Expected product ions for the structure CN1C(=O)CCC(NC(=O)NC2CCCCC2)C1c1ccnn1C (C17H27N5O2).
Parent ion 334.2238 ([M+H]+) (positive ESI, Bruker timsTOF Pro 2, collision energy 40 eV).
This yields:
- strong (> 30 %): 178.098 [C9H12N3O+], 150.103 [C8H12N3+]
- medium (5–30 %): 204.078 [C10H10N3O2+], 136.087 [C7H10N3+], 133.077 [C8H9N2+], 124.088 [C6H10N3+], 95.061 [C5H7N2+]
- weak (≤ 5 %): 209.139 [C10H17N4O+], 192.113 [C10H14N3O+], 176.082 [C9H10N3O+], 162.067 [C8H8N3O+], 135.092 [C8H11N2+], 109.076 [C6H9N2+], 83.086 [C6H11+], 83.060 [C4H7N2+]
